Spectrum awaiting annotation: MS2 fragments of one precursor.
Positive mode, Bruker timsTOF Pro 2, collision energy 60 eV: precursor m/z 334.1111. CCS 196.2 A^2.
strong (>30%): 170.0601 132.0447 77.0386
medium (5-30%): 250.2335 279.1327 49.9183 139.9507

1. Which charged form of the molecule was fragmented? [M+H]+
2. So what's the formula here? C17H19NO4S
3. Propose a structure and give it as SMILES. CCC1CCc2ccccc2N1C(=O)c1ccc(S(C)(=O)=O)o1
4. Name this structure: 2-ethyl-1-(5-methanesulfonylfuran-2-carbonyl)-1,2,3,4-tetrahydroquinoline
